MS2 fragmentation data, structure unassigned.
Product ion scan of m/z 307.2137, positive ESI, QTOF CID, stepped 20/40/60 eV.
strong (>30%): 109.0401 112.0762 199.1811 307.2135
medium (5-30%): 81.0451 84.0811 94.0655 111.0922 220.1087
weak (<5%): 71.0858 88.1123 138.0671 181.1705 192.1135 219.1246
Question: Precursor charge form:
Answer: [M+H]+
Question: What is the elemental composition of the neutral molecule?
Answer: C16H26N4O2
Question: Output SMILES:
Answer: Cc1nc(C(=O)N2CCC(C(=O)NC(C)C(C)C)CC2)c[nH]1
Question: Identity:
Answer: 1-(2-methyl-1H-imidazole-4-carbonyl)-N-(3-methylbutan-2-yl)piperidine-4-carboxamide
